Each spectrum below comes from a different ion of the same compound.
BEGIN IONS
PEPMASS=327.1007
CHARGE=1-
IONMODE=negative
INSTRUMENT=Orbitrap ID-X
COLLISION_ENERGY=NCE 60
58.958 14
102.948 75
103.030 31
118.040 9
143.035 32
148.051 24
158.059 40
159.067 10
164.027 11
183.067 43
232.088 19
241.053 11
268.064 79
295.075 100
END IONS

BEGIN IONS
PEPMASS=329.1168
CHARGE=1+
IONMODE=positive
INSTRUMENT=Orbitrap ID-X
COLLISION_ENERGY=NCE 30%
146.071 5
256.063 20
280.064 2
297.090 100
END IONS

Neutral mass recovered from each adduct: 328.1080 from 327.1007 as [M-H]-, 328.1095 from 329.1168 as [M+H]+.
1. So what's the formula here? C17H17ClN4O
2. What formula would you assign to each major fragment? from the [M+H]+ precursor, 297.090 C16H14ClN4+
3. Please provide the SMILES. c1nc(NCC(C)(OC)c2cccc(Cl)c2)c2ccncc2n1
4. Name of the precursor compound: N-[2-(3-Chlorophenyl)-2-methoxypropyl]pyrido[3,4-d]pyrimidin-4-amine
